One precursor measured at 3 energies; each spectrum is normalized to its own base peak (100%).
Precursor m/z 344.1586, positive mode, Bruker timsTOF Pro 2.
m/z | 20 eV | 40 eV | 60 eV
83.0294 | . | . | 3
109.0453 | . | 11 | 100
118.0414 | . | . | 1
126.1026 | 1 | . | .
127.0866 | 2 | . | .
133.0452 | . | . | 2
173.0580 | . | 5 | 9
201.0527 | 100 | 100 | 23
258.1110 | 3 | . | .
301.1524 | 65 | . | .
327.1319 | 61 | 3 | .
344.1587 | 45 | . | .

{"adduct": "[M+H]+", "fragments": "327.1319 C16H18F3N2O2+; 301.1524 C15H20F3N2O+; 201.0527 C10H8F3O+", "formula": "C16H20F3N3O2", "smiles": "NC(=O)N1CCCN(C(=O)c2ccc(CCC(F)(F)F)cc2)CC1"}
